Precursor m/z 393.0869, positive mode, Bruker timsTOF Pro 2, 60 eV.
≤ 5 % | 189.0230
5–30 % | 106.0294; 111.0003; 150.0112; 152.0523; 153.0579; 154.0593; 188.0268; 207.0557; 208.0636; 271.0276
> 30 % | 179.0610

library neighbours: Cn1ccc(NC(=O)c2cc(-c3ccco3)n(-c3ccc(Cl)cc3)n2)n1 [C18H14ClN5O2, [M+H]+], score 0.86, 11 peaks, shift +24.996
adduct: [M+H]+
formula: C19H13ClN6O2
fragments: 271.0276 C14H8ClN2O2+; 179.0610 C12H7N2+; 111.0003 C6H4Cl+
smiles: Cc1n[nH]c(NC(=O)c2cc(-c3ccco3)n(-c3cccc(Cl)c3)n2)c1C#N
